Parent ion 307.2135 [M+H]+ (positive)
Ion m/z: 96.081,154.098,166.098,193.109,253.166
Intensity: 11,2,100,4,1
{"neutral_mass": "306.2056", "formula": "C16H26N4O2", "fragments": "193.109 C9H13N4O+; 166.098 C8H12N3O+; 96.081 C6H10N+", "rdbe": "6", "smiles": "CC(C)N(C(=O)Cn1nc2n(c1=O)CCCCC2)C1CCC1", "name": "N-cyclobutyl-2-{3-oxo-2H,3H,5H,6H,7H,8H,9H-[1,2,4]triazolo[4,3-a]azepin-2-yl}-N-(propan-2-yl)acetamide", "instrument": "Bruker timsTOF Pro 2", "collision_energy": "40 eV", "ccs": "176.1"}
